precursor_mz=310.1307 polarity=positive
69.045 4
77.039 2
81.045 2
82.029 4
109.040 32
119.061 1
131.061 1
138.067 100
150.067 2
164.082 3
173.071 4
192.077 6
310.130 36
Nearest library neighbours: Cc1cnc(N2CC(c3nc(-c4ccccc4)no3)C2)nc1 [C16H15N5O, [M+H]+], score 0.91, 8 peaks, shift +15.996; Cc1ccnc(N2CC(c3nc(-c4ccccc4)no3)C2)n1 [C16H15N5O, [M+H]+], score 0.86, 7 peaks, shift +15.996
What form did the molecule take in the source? [M+H]+
Give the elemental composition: C16H15N5O2
Label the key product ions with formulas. 173.071 C10H9N2O+; 138.067 C6H8N3O+; 109.040 C5H5N2O+
Fingerprint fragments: 77.039 = phenyl
Calculate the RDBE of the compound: 12
Substructure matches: methoxy; benzene ring; pyrimidine
What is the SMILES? COc1ccnc(N2CC(c3nc(-c4ccccc4)no3)C2)n1
Instrument: Bruker timsTOF Pro 2
CE: 20/40/60 eV combined
